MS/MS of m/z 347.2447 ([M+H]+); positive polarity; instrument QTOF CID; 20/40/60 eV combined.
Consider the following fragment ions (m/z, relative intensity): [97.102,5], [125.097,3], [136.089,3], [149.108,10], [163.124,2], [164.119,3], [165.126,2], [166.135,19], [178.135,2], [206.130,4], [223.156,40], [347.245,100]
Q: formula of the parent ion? C19H31N4O2+. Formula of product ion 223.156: C11H19N4O+. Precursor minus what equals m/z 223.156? C8H12O. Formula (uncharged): C19H30N4O2. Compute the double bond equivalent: 7. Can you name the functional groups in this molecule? amide, aniline nitrogen, pyridine. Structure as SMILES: CCN(C)c1cc(CNC(=O)CNC(=O)CC2CCCCC2)ccn1. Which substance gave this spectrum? 2-(2-cyclohexylacetamido)-N-({2-[ethyl(methyl)amino]pyridin-4-yl}methyl)acetamide.
